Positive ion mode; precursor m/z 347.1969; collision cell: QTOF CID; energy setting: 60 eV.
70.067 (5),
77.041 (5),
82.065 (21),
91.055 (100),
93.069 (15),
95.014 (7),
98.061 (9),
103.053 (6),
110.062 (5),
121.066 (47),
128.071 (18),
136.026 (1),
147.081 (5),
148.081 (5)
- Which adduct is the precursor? [M+H]+
- What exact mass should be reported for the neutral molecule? 346.1893
- Based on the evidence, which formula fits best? C19H26N2O4
- Assign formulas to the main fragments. 121.066 C8H9O+, 91.055 C7H7+, 82.065 C5H8N+
- Tentative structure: COc1ccccc1C1(CNC(=O)C2CCC(C(=O)O)NC2)CCC1
